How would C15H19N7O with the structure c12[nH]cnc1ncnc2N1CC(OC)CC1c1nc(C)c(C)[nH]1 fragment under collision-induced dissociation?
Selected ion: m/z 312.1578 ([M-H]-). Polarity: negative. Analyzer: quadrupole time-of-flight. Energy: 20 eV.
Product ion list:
large, > 30 %: m/z 280.132, 134.048, 312.159
medium, 5–30 %: m/z 216.089, 184.063
CCS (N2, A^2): 177.3
